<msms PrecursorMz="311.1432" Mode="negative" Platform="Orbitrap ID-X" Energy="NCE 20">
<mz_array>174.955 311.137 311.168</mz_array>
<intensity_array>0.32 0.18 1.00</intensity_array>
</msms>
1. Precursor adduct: [M-H]-
2. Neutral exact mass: 312.1508
3. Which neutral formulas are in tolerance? C15H24N2O3S (-0.9 ppm), C9H25N6O2PS (+2.4 ppm), C12H22F2N2O5 (+2.6 ppm); 19 CHNOPSFCl formulas within 5 ppm
4. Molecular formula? C15H24N2O3S
